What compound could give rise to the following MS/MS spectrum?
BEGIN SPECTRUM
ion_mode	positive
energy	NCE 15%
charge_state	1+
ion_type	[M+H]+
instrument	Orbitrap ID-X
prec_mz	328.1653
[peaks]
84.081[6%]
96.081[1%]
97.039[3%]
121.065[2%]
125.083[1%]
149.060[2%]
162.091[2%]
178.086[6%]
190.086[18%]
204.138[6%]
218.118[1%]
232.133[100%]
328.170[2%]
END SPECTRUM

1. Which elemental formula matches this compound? C18H21N3O3
2. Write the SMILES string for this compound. Cc1ccccc1OCC(=O)N1CCC(Oc2cccnn2)CC1
